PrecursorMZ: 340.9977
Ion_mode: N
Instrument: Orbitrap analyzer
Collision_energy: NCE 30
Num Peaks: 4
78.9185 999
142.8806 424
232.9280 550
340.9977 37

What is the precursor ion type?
[M-H]-
Provide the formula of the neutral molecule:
C13H15BrN2O2S
What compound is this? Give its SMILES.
Cc1cccc(S(=O)(=O)NC2(C#N)CC2(C)C)c1Br
